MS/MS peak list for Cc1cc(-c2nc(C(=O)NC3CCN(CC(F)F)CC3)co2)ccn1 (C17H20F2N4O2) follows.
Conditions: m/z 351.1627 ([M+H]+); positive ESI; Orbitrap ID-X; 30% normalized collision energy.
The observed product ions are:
148.0930 ... 1.00 "C7H12F2N+", 351.1625 ... 0.14 "C17H21F2N4O2+", 270.1239 ... 0.08 "C15H16N3O2+", 94.0461 ... 0.05 "C3H6F2N+", 120.0617 ... 0.03 "C5H8F2N+", 146.0774 ... 0.02 "C7H10F2N+", 142.1223 ... 0.02, 204.0766 ... 0.02 "C10H10N3O2+", 242.0925 ... 0.02 "C13H12N3O2+"
